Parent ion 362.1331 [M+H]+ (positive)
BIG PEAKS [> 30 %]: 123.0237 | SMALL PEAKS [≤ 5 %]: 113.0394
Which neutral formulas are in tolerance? C10H16FN9O5 (-0.1 ppm), C18H20FN3O2S (-0.6 ppm), C13H20F5N3OS (+3.0 ppm); 42 CHNOPSFCl formulas within 5 ppm. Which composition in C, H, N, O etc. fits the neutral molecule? C18H20FN3O2S. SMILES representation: O=C(CCc1csc(NC(=O)c2ccc(F)cc2)n1)NC1CCCC1. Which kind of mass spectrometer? Orbitrap ID-X. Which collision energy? 60% (normalized).
